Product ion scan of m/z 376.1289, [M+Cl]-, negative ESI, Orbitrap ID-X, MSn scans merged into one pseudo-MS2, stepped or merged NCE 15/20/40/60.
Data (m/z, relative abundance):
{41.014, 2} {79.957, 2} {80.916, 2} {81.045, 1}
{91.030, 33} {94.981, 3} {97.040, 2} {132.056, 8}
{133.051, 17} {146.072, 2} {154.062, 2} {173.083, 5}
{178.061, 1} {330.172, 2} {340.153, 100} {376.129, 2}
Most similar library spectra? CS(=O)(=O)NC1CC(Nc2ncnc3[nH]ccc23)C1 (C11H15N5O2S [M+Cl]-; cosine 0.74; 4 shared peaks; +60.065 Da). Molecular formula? C16H19N7O2. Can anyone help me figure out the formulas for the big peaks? 340.153 C16H18N7O2-; 173.083 C9H9N4-; 133.051 C6H5N4-; 132.056 C7H6N3-; 91.030 C5H3N2-. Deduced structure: Cn1c(N2CCC(Nc3ncnn4cccc34)C2)cc(=O)n(C)c1=O.
